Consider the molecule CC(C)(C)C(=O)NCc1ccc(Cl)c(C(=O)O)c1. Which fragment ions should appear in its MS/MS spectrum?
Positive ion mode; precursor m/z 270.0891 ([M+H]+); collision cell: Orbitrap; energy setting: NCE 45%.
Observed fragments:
270.0890 8 C13H17ClNO3+
252.0784 4 C13H15ClNO2+
169.0051 100 C8H6ClO2+
168.0211 7 C8H7ClNO+
151.0390 39
133.0284 10 C8H5O2+
105.0334 10 C7H5O+
57.0699 69 C4H9+
